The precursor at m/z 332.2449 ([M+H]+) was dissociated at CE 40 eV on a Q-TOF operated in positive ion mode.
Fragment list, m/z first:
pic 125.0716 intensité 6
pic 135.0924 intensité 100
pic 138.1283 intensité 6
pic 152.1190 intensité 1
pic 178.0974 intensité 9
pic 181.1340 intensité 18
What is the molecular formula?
C18H29N5O
SMILES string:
C=C(C)CN1CCC(NC(=O)NCc2cn3c(n2)CCCC3)CC1
Name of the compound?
3-({5H,6H,7H,8H-imidazo[1,2-a]pyridin-2-yl}methyl)-1-[1-(2-methylprop-2-en-1-yl)piperidin-4-yl]urea
